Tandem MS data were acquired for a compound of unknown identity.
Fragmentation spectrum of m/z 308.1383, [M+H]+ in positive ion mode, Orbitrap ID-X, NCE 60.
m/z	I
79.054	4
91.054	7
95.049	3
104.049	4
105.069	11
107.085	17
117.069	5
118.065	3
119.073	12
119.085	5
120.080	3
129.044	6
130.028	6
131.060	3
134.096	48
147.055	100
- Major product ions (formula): 147.055 C8H7N2O+; 134.096 C9H12N+; 119.073 C8H9N+; 107.085 C8H11+; 105.069 C8H9+
- The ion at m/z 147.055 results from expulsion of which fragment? C10H11NO
- Formula: C18H17N3O2
- 2D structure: Cc1ccc(C)c(NC(=O)Cn2cnc3ccccc3c2=O)c1
